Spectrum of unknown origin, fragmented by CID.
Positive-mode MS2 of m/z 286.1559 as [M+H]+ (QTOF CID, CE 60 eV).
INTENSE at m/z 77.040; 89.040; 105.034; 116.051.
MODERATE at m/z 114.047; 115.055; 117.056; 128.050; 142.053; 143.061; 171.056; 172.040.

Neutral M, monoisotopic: 285.1477
Precursor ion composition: C16H20N3O2+
What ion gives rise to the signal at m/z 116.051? C8H6N+
Which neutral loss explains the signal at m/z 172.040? C6H14N2
Write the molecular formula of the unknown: C16H19N3O2
Predicted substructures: amide; tertiary amine; benzene ring; piperazine
Which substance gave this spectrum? 1-ethyl-4-(5-phenyl-1,2-oxazole-3-carbonyl)piperazine
SMILES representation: CCN1CCN(C(=O)c2cc(-c3ccccc3)on2)CC1
